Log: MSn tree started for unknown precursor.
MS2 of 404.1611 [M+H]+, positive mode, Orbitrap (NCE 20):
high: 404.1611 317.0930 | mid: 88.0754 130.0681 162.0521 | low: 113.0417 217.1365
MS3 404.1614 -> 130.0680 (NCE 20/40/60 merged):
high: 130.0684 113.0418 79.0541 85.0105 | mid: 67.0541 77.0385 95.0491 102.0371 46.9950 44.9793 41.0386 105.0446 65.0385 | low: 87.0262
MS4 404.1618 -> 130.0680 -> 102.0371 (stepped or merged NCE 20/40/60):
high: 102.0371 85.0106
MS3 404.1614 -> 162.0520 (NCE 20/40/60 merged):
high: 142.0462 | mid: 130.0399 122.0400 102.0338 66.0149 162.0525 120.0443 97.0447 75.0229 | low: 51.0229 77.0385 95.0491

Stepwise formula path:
C18H25F3N3O2S+ -(C12H13F3N2O2)-> C6H12NS+ -(C2H4)-> C4H8NS+
C18H25F3N3O2S+ -(C11H18N2O2S)-> C7H7F3N+
Formula: C18H24F3N3O2S
Smiles: O=C(NCC1(N2CCOCC2)CCSCC1)Nc1ccccc1C(F)(F)F
